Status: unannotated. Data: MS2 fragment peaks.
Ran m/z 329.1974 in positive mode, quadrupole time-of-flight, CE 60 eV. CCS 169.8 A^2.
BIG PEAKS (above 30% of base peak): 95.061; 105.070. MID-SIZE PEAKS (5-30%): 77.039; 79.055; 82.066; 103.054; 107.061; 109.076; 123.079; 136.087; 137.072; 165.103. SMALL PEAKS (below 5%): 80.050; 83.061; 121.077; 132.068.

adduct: [M+H]+
neutral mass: 328.1899
precursor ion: C18H25N4O2+
fragments: 165.103 C9H13N2O+, 137.072 C7H9N2O+, 109.076 C6H9N2+, 107.061 C6H7N2+, 105.070 C8H9+, 95.061 C5H7N2+, 79.055 C6H7+, 77.039 C6H5+
diagnostic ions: 77.039 = phenyl
formula: C18H24N4O2
rdbe: 9
groups: urea; benzene ring; pyrazole
smiles: Cc1ccccc1CNC(=O)NC1CCCOC1c1cnn(C)c1
